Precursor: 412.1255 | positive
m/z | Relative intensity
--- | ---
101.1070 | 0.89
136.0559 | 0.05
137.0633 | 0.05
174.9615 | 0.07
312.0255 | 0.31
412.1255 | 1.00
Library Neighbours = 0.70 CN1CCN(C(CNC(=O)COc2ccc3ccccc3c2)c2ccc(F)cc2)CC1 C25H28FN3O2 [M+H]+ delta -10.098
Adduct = [M+H]+
Formula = C19H23ClFN3O2S
Fragments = 312.0255 C14H12ClFNO2S+, 174.9615 C6H4ClO2S+, 136.0559 C8H7FN+, 101.1070 C5H13N2+
Groups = tertiary amine; sulfonamide; benzene ring; piperazine; aryl fluoride; aryl chloride
Smiles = CN1CCN(C(CNS(=O)(=O)c2ccc(Cl)cc2)c2ccc(F)cc2)CC1
Instrument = Orbitrap ID-X
Collision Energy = NCE 20
